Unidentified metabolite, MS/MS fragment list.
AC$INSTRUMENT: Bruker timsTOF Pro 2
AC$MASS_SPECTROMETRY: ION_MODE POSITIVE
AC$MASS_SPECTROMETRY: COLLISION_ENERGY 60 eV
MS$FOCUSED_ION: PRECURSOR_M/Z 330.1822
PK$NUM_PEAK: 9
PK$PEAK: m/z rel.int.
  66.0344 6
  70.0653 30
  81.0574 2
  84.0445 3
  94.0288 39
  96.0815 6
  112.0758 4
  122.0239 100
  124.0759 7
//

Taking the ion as [M+H]+, the neutral mass is 330.1822 - 1.0073 = 329.1749 Da.
Of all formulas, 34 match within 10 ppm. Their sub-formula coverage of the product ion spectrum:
C15H24FN3O4 -0.5 ppm, 100%
C11H23N9OS +0.9 ppm, 100%
C16H28NO4P -2.0 ppm, 100%
C18H23N3O3 +3.0 ppm, 100%
C13H24ClN7O +5.6 ppm, 100%
Candidate C18H23N3O3 preferred (+3.0 ppm, RDBE 9); candidates such as C15H24FN3O4 achieve the same coverage only with more heteroatom kinds.
Fragment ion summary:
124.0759 C7H10NO+, loss of C11H14N2O2
122.0239 C6H4NO2+, loss of C12H20N2O
112.0758 C6H10NO+, loss of C12H14N2O2
96.0815 C6H10N+, loss of C12H14N2O3
94.0288 C5H4NO+, loss of C13H20N2O2
84.0445 C4H6NO+, loss of C14H18N2O2
70.0653 C4H8N+, loss of C14H16N2O3; pyrrolinium (proline/pyrrolidine immonium)
66.0344 C4H4N+, loss of C14H20N2O3
Substructures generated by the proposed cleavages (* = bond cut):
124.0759 *CCC(*)c1cc(C)no1
122.0239 *Oc1ccc(C(*)=O)cn1
112.0758 *CC(*)c1cc(C)no1
84.0445 *c1cc(C)no1
The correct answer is 5-[2-(3-methyl-1,2-oxazol-5-yl)pyrrolidine-1-carbonyl]-2-(2-methylpropoxy)pyridine, C18H23N3O3, SMILES Cc1cc(C2CCCN2C(=O)c2ccc(OCC(C)C)nc2)on1.
